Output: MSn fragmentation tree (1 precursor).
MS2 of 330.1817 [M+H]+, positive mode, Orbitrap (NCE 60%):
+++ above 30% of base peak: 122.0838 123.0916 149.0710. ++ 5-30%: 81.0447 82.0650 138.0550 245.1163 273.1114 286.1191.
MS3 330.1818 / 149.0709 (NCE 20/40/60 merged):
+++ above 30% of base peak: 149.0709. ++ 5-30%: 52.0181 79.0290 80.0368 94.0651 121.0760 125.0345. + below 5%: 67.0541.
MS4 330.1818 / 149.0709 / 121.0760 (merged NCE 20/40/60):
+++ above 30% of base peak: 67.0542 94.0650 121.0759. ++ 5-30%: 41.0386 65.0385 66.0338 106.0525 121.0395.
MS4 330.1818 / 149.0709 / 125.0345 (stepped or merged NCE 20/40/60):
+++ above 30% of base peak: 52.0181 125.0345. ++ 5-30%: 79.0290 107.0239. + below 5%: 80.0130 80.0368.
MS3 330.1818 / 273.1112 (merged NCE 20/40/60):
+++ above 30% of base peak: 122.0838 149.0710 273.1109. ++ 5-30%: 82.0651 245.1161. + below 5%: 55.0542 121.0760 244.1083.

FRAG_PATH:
C18H24N3O3+, minus C10H15NO2 gives C8H9N2O+, minus CO gives C7H9N2+
C18H24N3O3+, minus C4H9 gives C14H15N3O3+
Formula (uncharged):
C18H23N3O3
Enter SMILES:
CC(C)Oc1cc(NC(=O)c2cnc3n2CCCC3)ccc1OC
